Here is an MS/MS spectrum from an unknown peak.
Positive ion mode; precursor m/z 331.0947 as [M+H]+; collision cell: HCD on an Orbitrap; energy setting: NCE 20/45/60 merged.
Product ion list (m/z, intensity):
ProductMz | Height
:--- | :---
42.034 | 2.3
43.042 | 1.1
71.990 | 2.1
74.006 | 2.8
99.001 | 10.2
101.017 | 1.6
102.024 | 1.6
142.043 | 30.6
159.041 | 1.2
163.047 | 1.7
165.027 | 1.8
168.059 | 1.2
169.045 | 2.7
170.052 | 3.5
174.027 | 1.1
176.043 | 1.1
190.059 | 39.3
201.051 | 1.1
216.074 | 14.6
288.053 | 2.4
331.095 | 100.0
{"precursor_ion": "C12H14F3N6S+", "fragments": "216.074 C9H9F3N3+, 190.059 C7H7F3N3+, 170.052 C7H6F2N3+, 142.043 C5H8N3S+, 99.001 C3H3N2S+", "formula": "C12H13F3N6S", "rdbe": "8", "smiles": "Cc1nnc(N2CCN(c3nccc(C(F)(F)F)n3)CC2)s1"}
